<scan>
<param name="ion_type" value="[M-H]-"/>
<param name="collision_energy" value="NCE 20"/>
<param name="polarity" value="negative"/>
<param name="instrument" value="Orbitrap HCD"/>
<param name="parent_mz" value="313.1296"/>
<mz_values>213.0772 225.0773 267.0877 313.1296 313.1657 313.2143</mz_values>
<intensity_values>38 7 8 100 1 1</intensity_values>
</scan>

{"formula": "C16H18N4O3", "rdbe": "10", "smiles": "CCOC(=O)CCc1c(C)[nH]n(-c2nc3ccccc3[nH]2)c1=O"}
